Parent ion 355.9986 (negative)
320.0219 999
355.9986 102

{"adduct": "[M-H]-", "formula": "C17H9Cl2N3O2", "fragments": "320.0219 C17H7ClN3O2-", "groups": "nitrile; benzene ring; pyrimidine; aryl chloride", "smiles": "N#CC(=C(O)c1ccc(Cl)cc1Cl)c1nc2ccccc2c(=O)[nH]1", "name": "Ciliobrevin A", "instrument": "Orbitrap ID-X", "collision_energy": "NCE 30"}
